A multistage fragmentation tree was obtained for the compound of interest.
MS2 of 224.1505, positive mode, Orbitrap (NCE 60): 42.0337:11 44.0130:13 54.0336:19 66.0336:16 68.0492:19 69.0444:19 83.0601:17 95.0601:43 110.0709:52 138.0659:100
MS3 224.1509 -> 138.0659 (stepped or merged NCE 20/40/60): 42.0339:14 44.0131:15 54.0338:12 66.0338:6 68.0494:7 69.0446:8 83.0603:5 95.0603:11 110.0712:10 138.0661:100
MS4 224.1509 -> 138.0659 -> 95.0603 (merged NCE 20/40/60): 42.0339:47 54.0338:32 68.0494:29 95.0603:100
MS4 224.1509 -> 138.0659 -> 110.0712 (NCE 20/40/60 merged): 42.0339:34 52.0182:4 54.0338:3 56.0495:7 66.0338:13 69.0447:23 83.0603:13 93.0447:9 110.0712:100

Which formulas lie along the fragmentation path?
C10H18N5O+ -(C4H10N2)-> C6H8N3O+ -(CHNO)-> C5H7N2+
C10H18N5O+ -(C4H10N2)-> C6H8N3O+ -(CO)-> C5H8N3+
Adduct: [M+H]+
Formula: C10H17N5O
Smiles: Cn1cc(CN2CCC(N)C2)c(C(N)=O)n1
